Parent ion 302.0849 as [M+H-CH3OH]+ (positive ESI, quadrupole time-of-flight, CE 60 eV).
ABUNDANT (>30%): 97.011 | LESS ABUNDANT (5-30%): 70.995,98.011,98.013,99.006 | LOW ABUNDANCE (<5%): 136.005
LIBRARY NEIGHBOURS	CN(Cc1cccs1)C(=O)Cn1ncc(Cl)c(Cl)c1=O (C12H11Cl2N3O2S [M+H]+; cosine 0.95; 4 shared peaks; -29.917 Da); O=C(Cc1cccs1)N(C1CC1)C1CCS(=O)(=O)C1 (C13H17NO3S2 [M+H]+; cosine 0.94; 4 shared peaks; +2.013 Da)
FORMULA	C17H19NO4S
GROUPS	amide, methoxy, benzene ring, thiophene
SMILES	COCCN(Cc1cccs1)C(=O)c1ccc2c(c1)OCCO2
